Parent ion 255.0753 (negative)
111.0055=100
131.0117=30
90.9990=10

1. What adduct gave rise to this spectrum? [M-H]-
2. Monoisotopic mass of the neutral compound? 256.0823
3. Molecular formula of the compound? C12H11F3N2O
4. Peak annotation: 131.0117 C6H2F3-; 111.0055 C6HF2-; 90.9990 C6F-
5. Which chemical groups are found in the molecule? amide; nitrile; benzene ring; aryl fluoride
6. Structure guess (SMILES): CCC(CC#N)NC(=O)c1cc(F)c(F)cc1F
7. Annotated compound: N-(1-cyanobutan-2-yl)-2,4,5-trifluorobenzamide
8. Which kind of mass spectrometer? Bruker timsTOF Pro 2
9. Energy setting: 40 eV
10. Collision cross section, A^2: 151.0
